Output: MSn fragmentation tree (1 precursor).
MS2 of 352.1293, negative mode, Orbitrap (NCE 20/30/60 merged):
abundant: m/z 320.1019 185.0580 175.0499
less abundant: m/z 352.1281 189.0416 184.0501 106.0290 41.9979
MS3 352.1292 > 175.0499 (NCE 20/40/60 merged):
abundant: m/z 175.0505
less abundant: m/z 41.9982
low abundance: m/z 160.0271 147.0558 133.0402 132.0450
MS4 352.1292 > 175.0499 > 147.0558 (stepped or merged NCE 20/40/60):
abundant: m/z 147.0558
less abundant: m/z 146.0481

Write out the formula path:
C19H18N3O4- -(C10H11NO2)-> C9H7N2O2- -(CO)-> C8H7N2O-
ADDUCT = [M-H]-
FORMULA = C19H19N3O4
SMILES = C(=O)(NC(Cc1ccccc1)C(=O)OC)c1cc(C)nc2onc(C)c12
